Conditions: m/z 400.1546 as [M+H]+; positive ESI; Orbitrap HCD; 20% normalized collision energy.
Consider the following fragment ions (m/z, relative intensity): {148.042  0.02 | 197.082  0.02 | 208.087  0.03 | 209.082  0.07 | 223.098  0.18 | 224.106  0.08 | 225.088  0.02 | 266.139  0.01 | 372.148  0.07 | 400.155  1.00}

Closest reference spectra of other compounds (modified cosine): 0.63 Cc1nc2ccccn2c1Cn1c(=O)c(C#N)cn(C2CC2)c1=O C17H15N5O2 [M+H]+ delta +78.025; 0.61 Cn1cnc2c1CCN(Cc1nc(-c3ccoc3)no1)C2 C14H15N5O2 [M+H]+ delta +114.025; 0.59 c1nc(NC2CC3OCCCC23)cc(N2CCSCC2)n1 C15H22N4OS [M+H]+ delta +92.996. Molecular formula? C18H21N7O2S. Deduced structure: CN(CC1CN(c2ncnc3c2nnn3-c2ccccc2)C1)S(=O)(=O)C1CC1. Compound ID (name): N-methyl-N-[(1-{3-phenyl-3H-[1,2,3]triazolo[4,5-d]pyrimidin-7-yl}azetidin-3-yl)methyl]cyclopropanesulfonamide.
